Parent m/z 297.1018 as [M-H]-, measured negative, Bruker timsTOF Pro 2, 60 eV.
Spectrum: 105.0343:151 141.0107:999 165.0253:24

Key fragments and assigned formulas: 141.0107 C7H6ClO-; 105.0343 C7H5O-. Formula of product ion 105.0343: C7H5O-. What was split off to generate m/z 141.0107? C7H12N2O2. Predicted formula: C14H19ClN2O3. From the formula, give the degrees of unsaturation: 6. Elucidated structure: CCNC(=O)C(C)NC(=O)COc1ccc(Cl)cc1C.
